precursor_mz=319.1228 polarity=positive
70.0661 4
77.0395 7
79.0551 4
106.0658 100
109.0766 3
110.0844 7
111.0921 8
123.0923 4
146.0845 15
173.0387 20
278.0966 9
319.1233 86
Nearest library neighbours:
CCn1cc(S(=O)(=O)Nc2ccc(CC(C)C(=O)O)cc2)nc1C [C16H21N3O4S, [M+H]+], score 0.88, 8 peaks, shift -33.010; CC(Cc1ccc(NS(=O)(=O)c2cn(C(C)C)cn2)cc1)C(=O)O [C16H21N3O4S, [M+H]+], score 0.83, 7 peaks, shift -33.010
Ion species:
[M+H]+
Assigned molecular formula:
C15H18N4O2S
Which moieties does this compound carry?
aniline nitrogen, nitrile, sulfonamide, benzene ring, imidazole
Proposed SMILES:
CC(C)c1nc(S(=O)(=O)N(CCC#N)c2ccccc2)c[nH]1
Instrument:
Bruker timsTOF Pro 2
CE:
stepped 20/40/60 eV
Collision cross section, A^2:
169.5
